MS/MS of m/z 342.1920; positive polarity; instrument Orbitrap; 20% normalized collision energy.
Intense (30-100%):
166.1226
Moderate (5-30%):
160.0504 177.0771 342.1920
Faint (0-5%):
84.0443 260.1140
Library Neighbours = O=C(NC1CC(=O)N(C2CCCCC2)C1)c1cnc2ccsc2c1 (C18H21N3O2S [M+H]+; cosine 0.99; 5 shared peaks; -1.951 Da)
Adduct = [M+H]+
Candidate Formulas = C18H23N5O2 (-1.3 ppm), C13H23F4N5O (+2.5 ppm), C12H29Cl2N7 (-4.2 ppm); 16 CHNOPSFCl formulas within 5 ppm
Formula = C18H23N5O2
Groups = amide, lactam, benzene ring
Smiles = Cn1nnc2cc(C(=O)NC3CC(=O)N(C4CCCCC4)C3)ccc21
